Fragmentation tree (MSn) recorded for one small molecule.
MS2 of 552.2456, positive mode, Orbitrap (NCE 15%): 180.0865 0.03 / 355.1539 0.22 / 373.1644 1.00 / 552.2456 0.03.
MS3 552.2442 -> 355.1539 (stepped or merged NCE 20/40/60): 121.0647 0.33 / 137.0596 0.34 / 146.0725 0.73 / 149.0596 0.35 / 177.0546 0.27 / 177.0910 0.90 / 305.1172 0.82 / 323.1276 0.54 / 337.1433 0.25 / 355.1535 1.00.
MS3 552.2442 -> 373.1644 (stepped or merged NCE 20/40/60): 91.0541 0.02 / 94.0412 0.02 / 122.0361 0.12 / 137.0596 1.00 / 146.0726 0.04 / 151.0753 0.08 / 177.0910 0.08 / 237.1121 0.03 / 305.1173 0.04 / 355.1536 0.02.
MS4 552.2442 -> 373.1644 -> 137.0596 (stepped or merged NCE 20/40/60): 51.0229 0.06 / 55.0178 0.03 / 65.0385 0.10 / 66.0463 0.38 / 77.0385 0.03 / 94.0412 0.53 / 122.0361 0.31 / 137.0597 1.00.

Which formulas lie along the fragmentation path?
C27H38NO11+ -(C6H15NO6)-> C21H23O5+
C27H38NO11+ -(C6H13NO5)-> C21H25O6+ -(C13H16O4)-> C8H9O2+
- Which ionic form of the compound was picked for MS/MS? [M+NH4]+
- What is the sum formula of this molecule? C27H34O11
- Compound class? Lignans, neolignans and related compounds / Lignan glycosides
- Compound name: Styraxlignolide f
- Output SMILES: COc1ccc(CC2C(=O)OCC2Cc2ccc(OC3OC(CO)C(O)C(O)C3O)c(OC)c2)cc1OC
- Which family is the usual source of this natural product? Styracaceae
